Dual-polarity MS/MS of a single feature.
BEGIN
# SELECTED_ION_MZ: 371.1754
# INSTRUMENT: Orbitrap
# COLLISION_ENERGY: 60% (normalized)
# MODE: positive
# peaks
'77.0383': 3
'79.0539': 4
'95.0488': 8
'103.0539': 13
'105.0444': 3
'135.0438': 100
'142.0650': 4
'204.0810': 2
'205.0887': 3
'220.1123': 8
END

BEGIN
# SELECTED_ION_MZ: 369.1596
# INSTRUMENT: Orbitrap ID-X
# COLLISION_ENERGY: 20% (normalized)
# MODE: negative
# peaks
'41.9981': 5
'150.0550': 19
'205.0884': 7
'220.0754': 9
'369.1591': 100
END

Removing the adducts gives 370.1681 from 371.1754 as [M+H]+, 370.1669 from 369.1596 as [M-H]-.
formula: C24H22N2O2
fragments: from the [M+H]+ precursor, 220.1123 C16H14N+; 142.0650 C10H8N+; 135.0438 C8H7O2+; 103.0539 C8H7+; 95.0488 C6H7O+
smiles: COc1ccccc1C(=O)NCC(c1ccccc1)c1c[nH]c2ccccc12
